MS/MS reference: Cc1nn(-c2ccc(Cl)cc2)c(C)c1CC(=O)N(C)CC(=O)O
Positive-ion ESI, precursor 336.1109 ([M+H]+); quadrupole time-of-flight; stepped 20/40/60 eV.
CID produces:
peak	Ion m/z	intensity	ion
1	115.055	0.04
2	142.066	0.03
3	143.074	0.12
4	152.027	0.04
5	162.011	0.02
6	164.027	0.02
7	177.035	0.03
8	178.043	0.14
9	183.093	0.04
10	184.099	0.02	C12H12N2+
11	219.069	0.77	C12H12ClN2+
12	247.064	0.06	C13H12ClN2O+
13	265.075	0.16
14	336.113	1.00	C16H19ClN3O3+
